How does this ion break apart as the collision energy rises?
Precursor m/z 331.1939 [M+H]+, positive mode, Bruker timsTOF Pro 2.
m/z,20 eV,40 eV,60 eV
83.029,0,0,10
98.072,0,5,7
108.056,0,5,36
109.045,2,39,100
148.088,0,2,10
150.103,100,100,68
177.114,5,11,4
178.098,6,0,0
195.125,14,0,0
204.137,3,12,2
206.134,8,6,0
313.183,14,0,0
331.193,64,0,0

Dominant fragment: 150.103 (C8H12N3+) at low energy, 109.045 (C7H6F+) at high energy.
{"fragments": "313.183 C18H22FN4+; 204.137 C13H18NO+; 195.125 C9H15N4O+; 177.114 C9H13N4+; 150.103 C8H12N3+; 109.045 C7H6F+; 108.056 C5H6N3+", "formula": "C18H23FN4O", "smiles": "CC(Cc1ccccc1F)NC1CCCN(c2ccn(C)n2)C1=O", "name": "3-{[1-(2-fluorophenyl)propan-2-yl]amino}-1-(1-methyl-1H-pyrazol-3-yl)piperidin-2-one"}
